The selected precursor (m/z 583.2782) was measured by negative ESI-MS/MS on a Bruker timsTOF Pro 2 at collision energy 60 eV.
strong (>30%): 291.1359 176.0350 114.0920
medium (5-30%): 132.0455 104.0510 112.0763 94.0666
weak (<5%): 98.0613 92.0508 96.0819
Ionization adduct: [2M-H]-. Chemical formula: C15H20N2O4. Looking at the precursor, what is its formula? C30H39N4O8-. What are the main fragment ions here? 291.1359 C15H19N2O4-; 176.0350 C9H6NO3-; 132.0455 C8H6NO-; 114.0920 C6H12NO-; 112.0763 C6H10NO-; 104.0510 C7H6N-; 94.0666 C6H8N-. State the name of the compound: rac-3-({[(2R,3R)-3-hydroxy-2-methylpiperidine-1-carbonyl]amino}methyl)benzoic acid. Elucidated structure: CC1C(O)CCCN1C(=O)NCc1cccc(C(=O)O)c1.
